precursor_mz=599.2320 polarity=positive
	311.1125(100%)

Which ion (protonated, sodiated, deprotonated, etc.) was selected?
[2M+Na]+
Determine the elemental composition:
C14H16N4O3
MS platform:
Bruker timsTOF Pro 2
Collision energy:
20/40/60 eV combined
Collision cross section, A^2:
263.1
